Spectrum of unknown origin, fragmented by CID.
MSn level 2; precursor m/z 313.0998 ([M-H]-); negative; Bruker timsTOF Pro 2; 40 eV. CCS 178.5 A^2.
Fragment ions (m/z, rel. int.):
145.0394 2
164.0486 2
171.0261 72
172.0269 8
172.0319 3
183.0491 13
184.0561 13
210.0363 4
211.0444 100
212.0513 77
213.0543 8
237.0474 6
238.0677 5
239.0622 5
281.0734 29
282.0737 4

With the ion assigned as [M-H]-, the free molecule has mass 313.0998 + 1.0073 = 314.1071.
Mass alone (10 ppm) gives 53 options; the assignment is C17H15FN2O3, error +1.3 ppm, RDBE 11.
With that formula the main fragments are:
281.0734 C16H10FN2O2-, loss of CH4O
239.0622 C14H8FN2O-, loss of C3H6O2
237.0474 C14H6FN2O-, loss of C3H8O2
212.0513 C13H7FNO-, loss of C4H7NO2
211.0444 C13H6FNO-, loss of C4H8NO2
184.0561 C12H7FN-, loss of C5H7NO3
183.0491 C12H6FN-, loss of C5H8NO3
Portions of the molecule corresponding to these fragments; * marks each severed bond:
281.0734 *C(C)NC(=O)c1ccc2noc(-c3ccc(F)cc3)c2c1
212.0513 *c1ccc2noc(-c3ccc(F)cc3)c2c1
211.0444 *c1ccc2noc(-c3ccc(F)cc3)c2c1
With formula C17H15FN2O3, the structure that explains the spectrum is CC(CO)NC(=O)c1ccc2noc(-c3ccc(F)cc3)c2c1.
